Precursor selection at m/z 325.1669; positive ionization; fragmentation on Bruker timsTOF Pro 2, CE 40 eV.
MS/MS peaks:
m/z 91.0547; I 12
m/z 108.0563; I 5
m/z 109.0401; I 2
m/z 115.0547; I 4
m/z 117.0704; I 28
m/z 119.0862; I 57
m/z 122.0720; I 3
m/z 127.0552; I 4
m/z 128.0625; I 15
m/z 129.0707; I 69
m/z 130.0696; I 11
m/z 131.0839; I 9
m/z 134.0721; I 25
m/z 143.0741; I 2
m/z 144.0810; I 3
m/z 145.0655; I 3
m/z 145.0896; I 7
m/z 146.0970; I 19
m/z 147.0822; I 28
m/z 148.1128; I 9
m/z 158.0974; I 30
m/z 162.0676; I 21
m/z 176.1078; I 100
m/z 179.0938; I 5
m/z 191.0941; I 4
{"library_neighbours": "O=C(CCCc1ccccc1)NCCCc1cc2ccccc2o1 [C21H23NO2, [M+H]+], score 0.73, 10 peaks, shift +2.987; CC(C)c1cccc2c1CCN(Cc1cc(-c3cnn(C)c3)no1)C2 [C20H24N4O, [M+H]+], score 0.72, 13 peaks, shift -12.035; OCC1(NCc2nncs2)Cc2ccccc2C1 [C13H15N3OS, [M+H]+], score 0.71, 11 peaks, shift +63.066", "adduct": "[M+H]+", "candidate_formulas": "C18H20N4O2 (+3.1 ppm), C14H25FO7 (+3.7 ppm), C18H28OS2 (+4.5 ppm), C10H24N6O4S (+5.1 ppm), C15H26F2O3S (+7.9 ppm); 33 CHNOPSFCl formulas within 10 ppm", "formula": "C18H20N4O2", "fragments": "176.1078 C11H14NO+; 129.0707 C10H9+; 119.0862 C9H11+", "diagnostic_ions": "91.0547 = benzyl/tropylium", "smiles": "Cn1cc(-c2cc(CN3CCc4ccccc4C3CO)on2)cn1"}
